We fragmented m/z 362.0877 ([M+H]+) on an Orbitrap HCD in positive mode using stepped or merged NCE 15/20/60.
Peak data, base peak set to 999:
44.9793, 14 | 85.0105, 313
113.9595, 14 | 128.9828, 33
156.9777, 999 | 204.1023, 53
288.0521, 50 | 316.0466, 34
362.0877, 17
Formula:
C18H19NO3S2
Neutral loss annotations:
C2H6O (ethanol) to 316.0466
Proposed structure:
CCOC(=O)C1Cc2ccccc2CN1C(=O)c1ccc(SC)s1
